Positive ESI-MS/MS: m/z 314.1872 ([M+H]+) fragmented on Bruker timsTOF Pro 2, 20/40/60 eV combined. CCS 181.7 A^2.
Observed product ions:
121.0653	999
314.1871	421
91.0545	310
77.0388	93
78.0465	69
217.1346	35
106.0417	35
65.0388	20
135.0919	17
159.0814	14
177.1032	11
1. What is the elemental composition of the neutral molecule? C18H23N3O2
2. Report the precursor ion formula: C18H24N3O2+
3. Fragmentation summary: 121.0653 C8H9O+; 91.0545 C7H7+; 77.0388 C6H5+
4. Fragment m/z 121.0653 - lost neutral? C10H15N3O
5. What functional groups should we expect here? lactam; methoxy; benzene ring; pyrazole
6. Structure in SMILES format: COc1cccc(Cn2nc(C)c(C3CCCC(=O)N3)c2C)c1
